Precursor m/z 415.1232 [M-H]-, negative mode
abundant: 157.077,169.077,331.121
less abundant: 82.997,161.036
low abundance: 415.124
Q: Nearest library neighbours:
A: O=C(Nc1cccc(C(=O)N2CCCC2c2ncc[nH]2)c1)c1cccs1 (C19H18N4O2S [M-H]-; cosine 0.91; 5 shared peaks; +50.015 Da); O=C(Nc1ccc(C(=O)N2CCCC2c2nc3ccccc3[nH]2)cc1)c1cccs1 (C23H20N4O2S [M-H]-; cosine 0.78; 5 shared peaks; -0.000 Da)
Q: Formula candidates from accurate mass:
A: C23H20N4O2S (-0.5 ppm), C13H26FN4O6PS (+2.4 ppm), C15H27ClF2N4OS2 (+5.3 ppm), C16H28ClF2N2O2PS (+9.4 ppm); 207 CHNOPSFCl formulas within 10 ppm
Q: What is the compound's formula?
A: C23H20N4O2S
Q: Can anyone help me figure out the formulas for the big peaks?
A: 331.121 C19H15N4O2-, 169.077 C11H9N2-, 161.036 C8H5N2O2-, 157.077 C10H9N2-, 82.997 C4H3S-
Q: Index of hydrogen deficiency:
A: 16
Q: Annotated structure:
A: C1CC(c2nc3ccccc3[nH]2)N(C(=O)c2cccc(NC(=O)c3cccs3)c2)C1
Q: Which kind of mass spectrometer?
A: Bruker timsTOF Pro 2
Q: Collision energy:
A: 40 eV
Q: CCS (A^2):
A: 199.4
